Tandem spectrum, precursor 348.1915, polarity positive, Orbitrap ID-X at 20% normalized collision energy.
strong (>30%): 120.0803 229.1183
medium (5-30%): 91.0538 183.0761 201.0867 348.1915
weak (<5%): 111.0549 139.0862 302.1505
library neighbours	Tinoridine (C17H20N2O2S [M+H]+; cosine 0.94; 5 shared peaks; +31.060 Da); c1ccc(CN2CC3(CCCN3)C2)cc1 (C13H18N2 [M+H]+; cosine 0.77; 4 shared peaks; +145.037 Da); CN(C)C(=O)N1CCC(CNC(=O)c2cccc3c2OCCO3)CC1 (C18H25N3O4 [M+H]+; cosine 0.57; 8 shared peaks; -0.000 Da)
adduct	[M+H]+
candidate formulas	C18H25N3O4 (-0.8 ppm), C15H29ClF3NO2 (+1.0 ppm), C9H27FN7O4P (-1.1 ppm), C10H27ClFN7O3 (-1.6 ppm), C11H22F5N7 (-4.2 ppm); 20 CHNOPSFCl formulas within 5 ppm
formula	C18H25N3O4
fragments	302.1505 C16H20N3O3+, 229.1183 C10H17N2O4+, 201.0867 C8H13N2O4+, 183.0761 C8H11N2O3+, 120.0803 C8H10N+, 111.0549 C5H7N2O+, 91.0538 C7H7+
groups	ester; tertiary amine; carbamate; benzene ring
smiles	CCOC(=O)NN=C1CCN(Cc2ccccc2)CC1C(=O)OCC
